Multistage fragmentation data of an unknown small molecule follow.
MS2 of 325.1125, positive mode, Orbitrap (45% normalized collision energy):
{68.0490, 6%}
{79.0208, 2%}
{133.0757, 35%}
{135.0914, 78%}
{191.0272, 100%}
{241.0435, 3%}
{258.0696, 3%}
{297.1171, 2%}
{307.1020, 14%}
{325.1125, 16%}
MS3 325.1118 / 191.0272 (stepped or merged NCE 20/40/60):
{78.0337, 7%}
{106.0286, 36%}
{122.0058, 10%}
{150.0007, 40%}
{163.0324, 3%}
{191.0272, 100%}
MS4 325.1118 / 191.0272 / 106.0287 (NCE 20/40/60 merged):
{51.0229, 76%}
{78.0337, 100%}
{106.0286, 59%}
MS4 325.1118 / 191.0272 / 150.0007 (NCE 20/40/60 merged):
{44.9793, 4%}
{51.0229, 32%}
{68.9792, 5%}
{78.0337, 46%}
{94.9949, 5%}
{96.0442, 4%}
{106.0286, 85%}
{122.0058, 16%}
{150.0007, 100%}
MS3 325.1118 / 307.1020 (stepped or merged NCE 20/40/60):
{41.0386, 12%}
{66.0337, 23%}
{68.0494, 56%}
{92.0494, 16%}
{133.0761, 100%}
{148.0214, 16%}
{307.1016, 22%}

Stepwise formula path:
C17H17N4OS+, minus C8H10N2 gives C9H7N2OS+, minus C3H3NS gives C6H4NO+
C17H17N4OS+, minus C8H10N2 gives C9H7N2OS+, minus C2H3N gives C7H4NOS+
C17H17N4OS+, minus H2O gives C17H15N4S+
1. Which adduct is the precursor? [M+H]+
2. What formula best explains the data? C17H16N4OS
3. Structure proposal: Cc1cc(C(=O)Nc2ccc3sc(C)nc3c2)nc(C2CC2)n1
